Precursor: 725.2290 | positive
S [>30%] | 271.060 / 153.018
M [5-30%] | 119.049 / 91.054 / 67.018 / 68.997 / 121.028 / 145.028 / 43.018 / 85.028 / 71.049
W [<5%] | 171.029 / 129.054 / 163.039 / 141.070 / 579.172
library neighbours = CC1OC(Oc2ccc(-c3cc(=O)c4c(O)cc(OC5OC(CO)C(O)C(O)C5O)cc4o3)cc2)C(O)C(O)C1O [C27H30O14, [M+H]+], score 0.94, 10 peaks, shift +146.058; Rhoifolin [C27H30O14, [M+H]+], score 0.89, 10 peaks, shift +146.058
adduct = [M+H]+
formula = C33H40O18
class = Phenylpropanoids and polyketides > Flavonoids > Flavonoid glycosides
np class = Shikimates and Phenylpropanoids / Flavonoids
smiles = c1cc(O)ccc1-c1cc(=O)c2c(O)cc(OC3OC(COC4OC(C)C(O)C(O)C4O)C(O)C(O)C3OC3OC(C)C(O)C(O)C3O)cc2o1
name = Ligustroflavone
main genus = Ligustrum
instrument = Orbitrap ID-X, MSn scans merged into one pseudo-MS2
collision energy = stepped or merged NCE 15/20/30/40/60
